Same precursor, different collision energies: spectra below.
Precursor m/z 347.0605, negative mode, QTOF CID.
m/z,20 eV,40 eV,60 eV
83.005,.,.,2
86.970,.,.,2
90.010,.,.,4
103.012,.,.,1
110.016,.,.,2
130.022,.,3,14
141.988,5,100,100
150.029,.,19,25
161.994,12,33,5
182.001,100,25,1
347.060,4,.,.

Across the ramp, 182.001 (C4H3F3N3S-) is the base peak at the low end and 141.988 (C4HFN3S-) at the high end.
adduct: [M-H]-
fragments: 182.001 C4H3F3N3S-; 161.994 C4H2F2N3S-; 150.029 C4H3F3N3-; 141.988 C4HFN3S-; 130.022 C4H2F2N3-
formula: C13H12F4N4OS
smiles: O=C(CCSc1nncn1CC(F)(F)F)Nc1cccc(F)c1
